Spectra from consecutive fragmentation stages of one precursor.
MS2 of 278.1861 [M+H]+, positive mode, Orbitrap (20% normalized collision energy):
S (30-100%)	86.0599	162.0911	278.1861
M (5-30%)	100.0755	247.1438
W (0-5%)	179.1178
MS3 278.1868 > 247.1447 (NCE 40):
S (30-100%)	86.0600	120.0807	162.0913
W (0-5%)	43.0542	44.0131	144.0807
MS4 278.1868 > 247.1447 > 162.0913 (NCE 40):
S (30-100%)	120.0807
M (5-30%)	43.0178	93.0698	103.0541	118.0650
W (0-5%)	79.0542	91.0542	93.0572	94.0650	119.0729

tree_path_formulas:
C15H24N3O2+ -(CH5N)-> C14H19N2O2+ -(C4H7NO)-> C10H12NO+
formula	C15H23N3O2
smiles	O=C(C)Nc1cccc(C(C)NC(=O)CCCNC)c1
